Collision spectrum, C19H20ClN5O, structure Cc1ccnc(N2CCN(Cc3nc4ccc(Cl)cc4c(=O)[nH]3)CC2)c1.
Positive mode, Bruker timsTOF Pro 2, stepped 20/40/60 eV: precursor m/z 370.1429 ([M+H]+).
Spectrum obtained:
(82.0656 6);(92.0502 15);(109.0770 11);(121.0764 2);(133.0770 8);(135.0927 100);(146.0848 3);(147.0919 3);(159.0925 3);(161.1085 43);(190.1347 37);(370.1438 51)
